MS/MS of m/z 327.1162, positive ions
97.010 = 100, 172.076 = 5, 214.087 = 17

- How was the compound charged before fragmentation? [M+H]+
- Uncharged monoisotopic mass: 326.1089
- MolecularFormula: C18H18N2O2S
- What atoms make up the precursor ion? C18H19N2O2S+
- Structure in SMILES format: c1cc(C)ccc1-c1nocc1CCC(=O)NCc1cccs1
- Record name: 3-[3-(4-METHYLPHENYL)-1,2-OXAZOL-4-YL]-N-[(THIOPHEN-2-YL)METHYL]PROPANAMIDE
- Instrument: Orbitrap ID-X
- Which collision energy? NCE 30%
